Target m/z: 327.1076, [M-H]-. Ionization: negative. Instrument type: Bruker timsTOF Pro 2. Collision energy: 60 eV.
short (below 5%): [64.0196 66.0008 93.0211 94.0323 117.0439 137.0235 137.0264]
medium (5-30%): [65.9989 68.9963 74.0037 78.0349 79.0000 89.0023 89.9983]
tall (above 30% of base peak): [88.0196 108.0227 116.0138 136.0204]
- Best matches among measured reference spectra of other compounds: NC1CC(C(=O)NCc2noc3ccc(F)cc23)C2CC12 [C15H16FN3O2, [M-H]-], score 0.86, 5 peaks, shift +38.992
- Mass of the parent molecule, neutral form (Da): 328.1147
- Formula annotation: C14H15F3N4O2
- Major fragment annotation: 136.0204 C7H3FNO-; 116.0138 C7H2NO-; 89.0023 C6HO-; 88.0196 C6H2N-; 74.0037 C5N-
- Which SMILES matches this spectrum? CCCn1nccc1NC(=O)c1cccc(OCC(F)(F)F)n1
- Substance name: N-(1-propyl-1H-pyrazol-5-yl)-6-(2,2,2-trifluoroethoxy)pyridine-2-carboxamide
